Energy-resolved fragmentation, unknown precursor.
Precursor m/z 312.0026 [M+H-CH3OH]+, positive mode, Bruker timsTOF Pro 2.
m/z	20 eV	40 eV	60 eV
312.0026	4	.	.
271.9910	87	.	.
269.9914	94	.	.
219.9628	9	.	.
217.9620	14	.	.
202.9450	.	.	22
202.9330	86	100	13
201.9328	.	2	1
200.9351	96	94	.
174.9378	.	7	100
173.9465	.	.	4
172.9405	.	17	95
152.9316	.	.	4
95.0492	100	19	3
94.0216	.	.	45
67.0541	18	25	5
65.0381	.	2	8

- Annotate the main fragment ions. 269.9914 C11H10BrFNO+; 217.9620 C7H6BrFNO+; 200.9351 C7H3BrFO+; 172.9405 C6H3BrF+; 95.0492 C6H7O+; 94.0216 C6H3F+; 67.0541 C5H7+
- Determine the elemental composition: C14H15BrFNO3
- Structure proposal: COC(=O)CC(NC(=O)c1cc(F)ccc1Br)C1CC1
- Identity: methyl 3-[(2-bromo-5-fluorophenyl)formamido]-3-cyclopropylpropanoate
